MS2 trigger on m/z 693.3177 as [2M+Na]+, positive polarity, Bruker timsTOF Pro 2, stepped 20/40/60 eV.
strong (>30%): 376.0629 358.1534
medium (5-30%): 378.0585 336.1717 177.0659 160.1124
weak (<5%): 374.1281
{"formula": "C20H21N3O2", "smiles": "COc1ccccc1-c1nnc(CNc2cccc3c2CCCC3)o1", "name": "N-{[5-(2-methoxyphenyl)-1,3,4-oxadiazol-2-yl]methyl}-5,6,7,8-tetrahydronaphthalen-1-amine"}
